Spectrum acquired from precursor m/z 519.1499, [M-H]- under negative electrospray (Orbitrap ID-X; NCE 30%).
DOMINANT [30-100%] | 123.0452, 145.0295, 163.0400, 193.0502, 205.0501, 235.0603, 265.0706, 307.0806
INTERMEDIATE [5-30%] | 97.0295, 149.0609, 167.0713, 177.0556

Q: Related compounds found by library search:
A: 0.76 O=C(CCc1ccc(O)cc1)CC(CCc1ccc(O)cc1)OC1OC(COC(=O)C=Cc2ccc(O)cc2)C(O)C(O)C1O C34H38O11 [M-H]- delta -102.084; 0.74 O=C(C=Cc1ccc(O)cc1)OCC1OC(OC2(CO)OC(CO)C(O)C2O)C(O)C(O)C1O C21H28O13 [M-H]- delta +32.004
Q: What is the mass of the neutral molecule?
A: 520.1581
Q: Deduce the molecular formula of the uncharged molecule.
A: C25H28O12
Q: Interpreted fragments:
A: 265.0706 C13H13O6-, 163.0400 C9H7O3-, 145.0295 C9H5O2-
Q: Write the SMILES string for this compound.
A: C=C1C(O)CC2C(C(=O)O)=COC(OC3OC(COC(=O)C=Cc4ccc(O)cc4)C(O)C(O)C3O)C12
